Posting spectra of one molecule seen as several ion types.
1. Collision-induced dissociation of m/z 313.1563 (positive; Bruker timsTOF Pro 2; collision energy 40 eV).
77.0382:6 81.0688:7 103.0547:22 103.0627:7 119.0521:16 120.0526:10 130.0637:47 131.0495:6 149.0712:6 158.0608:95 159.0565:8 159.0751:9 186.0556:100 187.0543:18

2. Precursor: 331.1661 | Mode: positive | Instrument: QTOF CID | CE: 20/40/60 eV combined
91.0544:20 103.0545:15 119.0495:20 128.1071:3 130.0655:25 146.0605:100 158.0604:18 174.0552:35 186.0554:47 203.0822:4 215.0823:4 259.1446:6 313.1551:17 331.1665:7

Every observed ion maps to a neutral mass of 330.1596 from 313.1563 as [M+H-H2O]+, 330.1588 from 331.1661 as [M+H]+.
- So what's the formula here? C18H22N2O4
- Product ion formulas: from the [M+H]+ precursor, 186.0554 C11H8NO2+, 174.0552 C10H8NO2+, 146.0605 C9H8NO+, 130.0655 C9H8N+, 91.0544 C7H7+
- Structure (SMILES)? Cc1ccc(-c2ocnc2C(=O)NCC(O)C2CCOCC2)cc1
- So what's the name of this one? N-[2-hydroxy-2-(oxan-4-yl)ethyl]-5-(4-methylphenyl)-1,3-oxazole-4-carboxamide
